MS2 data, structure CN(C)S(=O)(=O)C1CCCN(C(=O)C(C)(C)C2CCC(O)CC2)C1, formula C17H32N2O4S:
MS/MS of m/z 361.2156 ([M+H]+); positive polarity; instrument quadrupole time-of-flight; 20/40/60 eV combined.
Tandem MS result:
(193.1011 999)
(123.1173 917)
(81.0707 370)
(84.0815 361)
(169.1232 203)
(361.2162 88)
(67.0552 82)
(343.2056 78)
(141.1276 69)
(79.0550 43)
(95.0859 27)
(316.1586 26)
Collision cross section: 181.4
